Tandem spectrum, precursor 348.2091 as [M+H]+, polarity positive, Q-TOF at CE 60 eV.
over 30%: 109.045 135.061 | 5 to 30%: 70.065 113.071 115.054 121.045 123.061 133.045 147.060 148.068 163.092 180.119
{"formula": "C19H26FN3O2", "smiles": "c1(C2CCN(C(=O)NC3CCN(C(=O)CC)C3)CC2)cccc(F)c1"}
